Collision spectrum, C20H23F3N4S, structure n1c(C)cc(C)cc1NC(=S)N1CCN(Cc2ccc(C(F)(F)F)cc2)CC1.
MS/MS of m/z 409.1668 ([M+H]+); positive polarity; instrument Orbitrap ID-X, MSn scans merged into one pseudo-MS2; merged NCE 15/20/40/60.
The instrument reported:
+++ (over 30%) | 79.0542 [C6H7+] / 95.0491 / 124.0757 / 165.0482 [C8H9N2S+]
++ (5 to 30%) | 51.0230 [C4H3+] / 77.0386 [C6H5+] / 85.0760 [C4H9N2+] / 106.0651 [C7H8N+] / 109.0448 [C7H6F+] / 159.0416 [C8H6F3+] / 245.1262 [C12H16F3N2+]
+ (up to 5%) | 105.0447 [C6H5N2+]
